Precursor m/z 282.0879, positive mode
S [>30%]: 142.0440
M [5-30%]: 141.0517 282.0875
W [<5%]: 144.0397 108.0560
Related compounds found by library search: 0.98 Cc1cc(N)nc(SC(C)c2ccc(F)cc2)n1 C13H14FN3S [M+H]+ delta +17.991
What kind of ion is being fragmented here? [M+H]+
Deduce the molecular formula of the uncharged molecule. C13H13F2N3S
Give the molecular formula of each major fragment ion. 142.0440 C5H8N3S+, 141.0517 C8H7F2+
Calculate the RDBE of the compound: 8
Top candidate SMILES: Cc1cc(N)nc(SC(C)c2c(F)cccc2F)n1
MS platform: Bruker timsTOF Pro 2
CE: 20 eV
CCS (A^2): 159.5
